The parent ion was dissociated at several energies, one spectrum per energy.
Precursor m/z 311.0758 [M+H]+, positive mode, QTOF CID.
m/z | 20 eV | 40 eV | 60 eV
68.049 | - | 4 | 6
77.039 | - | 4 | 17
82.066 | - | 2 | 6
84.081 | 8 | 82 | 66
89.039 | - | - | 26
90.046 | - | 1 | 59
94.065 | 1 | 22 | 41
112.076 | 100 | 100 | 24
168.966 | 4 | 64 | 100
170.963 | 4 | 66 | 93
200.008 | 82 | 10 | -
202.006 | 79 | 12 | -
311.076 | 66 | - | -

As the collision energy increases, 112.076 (C6H10NO+) gives way to 168.966 (C7H6Br+) as the dominant ion.
{"formula": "C14H19BrN2O", "smiles": "CN(Cc1ccccc1Br)C(=O)C1CCNCC1", "name": "N-[(2-bromophenyl)methyl]-N-methylpiperidine-4-carboxamide"}
